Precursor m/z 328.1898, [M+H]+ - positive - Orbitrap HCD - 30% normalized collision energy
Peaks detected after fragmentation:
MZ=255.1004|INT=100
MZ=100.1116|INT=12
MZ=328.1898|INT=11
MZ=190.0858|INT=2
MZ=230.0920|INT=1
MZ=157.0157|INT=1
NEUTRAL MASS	327.1826
FORMULA	C15H26ClN5O
SMILES	CCN(CC)CCn1ncc(N2CCN(C)CC2)c(Cl)c1=O
